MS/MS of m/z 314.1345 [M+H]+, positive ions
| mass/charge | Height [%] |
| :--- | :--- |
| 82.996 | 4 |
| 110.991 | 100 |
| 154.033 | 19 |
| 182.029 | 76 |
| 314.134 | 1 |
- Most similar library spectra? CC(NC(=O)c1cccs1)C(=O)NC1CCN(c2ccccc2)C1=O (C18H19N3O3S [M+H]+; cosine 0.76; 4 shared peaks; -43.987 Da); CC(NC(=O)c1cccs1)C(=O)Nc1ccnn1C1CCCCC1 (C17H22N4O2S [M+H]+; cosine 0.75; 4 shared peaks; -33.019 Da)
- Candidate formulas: C14H20FN3O2S (+3.8 ppm), C11H24FN3O2S2 (-6.9 ppm), C16H21ClFNO2 (+8.7 ppm), C19H20FNS (-9.0 ppm), C9H23N5O3S2 (+9.6 ppm); 36 CHNOPSFCl formulas within 10 ppm
- Determine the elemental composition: C14H20FN3O2S
- Present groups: amide, secondary amine, thiophene
- Please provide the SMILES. c1cc(C(=O)N(C)CC(=O)N2CCNCC(C)(F)C2)cs1
- Which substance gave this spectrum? N-[2-(6-fluoro-6-methyl-1,4-diazepan-1-yl)-2-oxoethyl]-N-methylthiophene-3-carboxamide
- Instrument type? Bruker timsTOF Pro 2
- Energy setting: 20/40/60 eV combined
- Collision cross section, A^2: 169.6
